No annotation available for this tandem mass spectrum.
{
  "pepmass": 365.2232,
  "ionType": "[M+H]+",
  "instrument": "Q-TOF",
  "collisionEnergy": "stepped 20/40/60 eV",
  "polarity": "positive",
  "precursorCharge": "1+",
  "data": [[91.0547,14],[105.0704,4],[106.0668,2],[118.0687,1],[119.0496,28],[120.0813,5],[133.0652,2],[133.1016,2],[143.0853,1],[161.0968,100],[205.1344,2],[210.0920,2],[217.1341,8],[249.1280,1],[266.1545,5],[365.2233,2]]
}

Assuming [M+H]+, subtracting the adduct gives 365.2232 - 1.0073 = 364.2159 Da for the neutral.
33 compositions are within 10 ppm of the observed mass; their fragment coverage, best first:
C23H28N2O2 +2.3 ppm, 98%
C16H25FN8O +6.6 ppm, 98%
C20H29FN2O3 -0.8 ppm, 95%
C18H29ClN6 +4.7 ppm, 95%
C20H32N2O2S -6.9 ppm, 94%
Tie-break: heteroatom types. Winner C23H28N2O2 (+2.3 ppm, RDBE 11); runner-up C16H25FN8O needs more element kinds.
Fragment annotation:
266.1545 C18H20NO+, loss of C5H9NO
217.1341 C13H17N2O+, loss of C10H12O
161.0968 C11H13O+, loss of C12H16N2O
120.0813 C8H10N+, loss of C15H19NO2
119.0496 C8H7O+, loss of C15H22N2O
105.0704 C8H9+, loss of C15H20N2O2
91.0547 C7H7+, loss of C16H22N2O2; benzyl/tropylium
Annotated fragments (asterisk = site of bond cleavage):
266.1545 *Cc1cccc(NCc2cccc3c2OC(C)(C)C3)c1
217.1341 *CNc1cccc(CN2CCCCC2=O)c1
161.0968 *Cc1cccc2c1OC(C)(C)C2
120.0813 *CNc1cccc(C*)c1
What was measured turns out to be CC1(C)Cc2cccc(CNc3cccc(CN4CCCCC4=O)c3)c2O1, i.e. C23H28N2O2.
